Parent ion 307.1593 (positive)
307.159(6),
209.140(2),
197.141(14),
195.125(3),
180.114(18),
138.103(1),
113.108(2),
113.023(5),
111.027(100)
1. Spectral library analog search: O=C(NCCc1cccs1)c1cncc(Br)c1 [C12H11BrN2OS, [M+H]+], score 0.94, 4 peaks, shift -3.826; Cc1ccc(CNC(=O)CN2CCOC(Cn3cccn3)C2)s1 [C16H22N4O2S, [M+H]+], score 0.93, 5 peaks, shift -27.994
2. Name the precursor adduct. [M+H]+
3. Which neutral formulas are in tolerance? C15H22N4OS (+1.9 ppm), C13H27N2O2PS (-3.5 ppm), C10H22F4N4S (+6.2 ppm), C7H18F4N8O (-6.4 ppm); 26 CHNOPSFCl formulas within 10 ppm
4. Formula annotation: C15H22N4OS
5. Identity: 1-[(5-methyl-1,2,4-oxadiazol-3-yl)methyl]-N-[(5-methylthiophen-2-yl)methyl]piperidin-3-amine
6. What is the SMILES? Cc1nc(CN2CCCC(NCc3ccc(C)s3)C2)no1
7. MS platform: Bruker timsTOF Pro 2
8. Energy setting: 20 eV
9. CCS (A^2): 170.4
